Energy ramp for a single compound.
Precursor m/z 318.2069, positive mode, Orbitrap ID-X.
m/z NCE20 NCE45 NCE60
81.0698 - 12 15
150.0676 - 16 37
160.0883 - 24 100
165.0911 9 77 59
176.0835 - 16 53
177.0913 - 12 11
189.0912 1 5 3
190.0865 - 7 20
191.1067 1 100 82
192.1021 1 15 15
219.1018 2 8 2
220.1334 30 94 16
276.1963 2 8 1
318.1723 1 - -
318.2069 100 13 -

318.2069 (C19H28NO3+) dominates at low energy and 160.0883 (C11H12O+) at high energy.
Question: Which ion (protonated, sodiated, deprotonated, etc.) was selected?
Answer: [M+H]+
Question: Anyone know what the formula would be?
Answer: C19H27NO3
Question: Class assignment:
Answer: Organoheterocyclic compounds / Tetrahydroisoquinolines
Question: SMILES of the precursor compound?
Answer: COc1cc2c(cc1OC)C1CC(=O)C(CC(C)C)CN1CC2
